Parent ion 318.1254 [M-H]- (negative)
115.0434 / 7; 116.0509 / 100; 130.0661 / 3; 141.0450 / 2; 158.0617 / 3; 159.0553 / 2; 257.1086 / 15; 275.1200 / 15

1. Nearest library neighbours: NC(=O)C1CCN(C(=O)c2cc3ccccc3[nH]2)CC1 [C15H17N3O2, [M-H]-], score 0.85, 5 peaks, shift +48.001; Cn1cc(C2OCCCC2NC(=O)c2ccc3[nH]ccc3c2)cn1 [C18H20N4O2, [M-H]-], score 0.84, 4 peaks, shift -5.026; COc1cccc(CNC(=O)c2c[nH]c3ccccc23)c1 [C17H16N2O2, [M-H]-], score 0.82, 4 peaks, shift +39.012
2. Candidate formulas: C16H18FN3O3 (-1.7 ppm), C19H17N3O2 (+1.9 ppm), C11H21N5O4S (+3.9 ppm); 43 CHNOPSFCl formulas within 10 ppm
3. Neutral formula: C19H17N3O2
4. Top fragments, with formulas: 275.1200 C18H15N2O-; 257.1086 C18H13N2-; 130.0661 C9H8N-; 116.0509 C8H6N-; 115.0434 C8H5N-
5. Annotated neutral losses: CHNO (isocyanic acid) to 275.1200
6. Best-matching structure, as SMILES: NC(=O)C1c2ccccc2CCN1C(=O)c1cc2ccccc2[nH]1
7. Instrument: Bruker timsTOF Pro 2
8. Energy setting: 40 eV
9. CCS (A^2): 176.7
